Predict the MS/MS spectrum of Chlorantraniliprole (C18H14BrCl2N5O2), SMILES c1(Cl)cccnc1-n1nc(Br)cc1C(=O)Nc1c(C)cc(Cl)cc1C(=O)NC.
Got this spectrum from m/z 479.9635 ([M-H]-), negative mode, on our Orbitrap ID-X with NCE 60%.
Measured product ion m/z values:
Product m/z  height  annotation
223.0272  6  C10H8ClN2O2-
201.9614  6
166.0059  4  C8H5ClNO-
144.9402  34  C3H2BrN2-
78.9184  100  Br-
